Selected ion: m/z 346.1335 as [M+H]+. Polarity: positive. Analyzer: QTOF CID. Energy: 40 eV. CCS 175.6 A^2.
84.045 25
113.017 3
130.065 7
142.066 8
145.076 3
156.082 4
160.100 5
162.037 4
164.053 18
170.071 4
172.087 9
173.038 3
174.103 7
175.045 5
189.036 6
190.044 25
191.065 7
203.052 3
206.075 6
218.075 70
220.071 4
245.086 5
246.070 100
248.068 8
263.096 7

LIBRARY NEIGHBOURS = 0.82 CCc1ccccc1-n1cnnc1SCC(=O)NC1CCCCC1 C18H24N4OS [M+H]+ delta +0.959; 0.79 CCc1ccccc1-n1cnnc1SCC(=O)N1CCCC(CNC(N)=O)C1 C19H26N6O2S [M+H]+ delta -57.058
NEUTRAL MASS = 345.1259
CANDIDATE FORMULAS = C16H19N5O2S (+0.8 ppm), C13H20FN5O3S (-2.5 ppm), C14H18F3N5S (+7.9 ppm); 65 CHNOPSFCl formulas within 10 ppm
FORMULA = C16H19N5O2S
FRAGMENTS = 246.070 C12H12N3OS+, 218.075 C11H12N3S+, 84.045 C4H6NO+
SMILES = CCc1ccccc1-n1cnnc1SCC(=O)NC1CNC(=O)C1
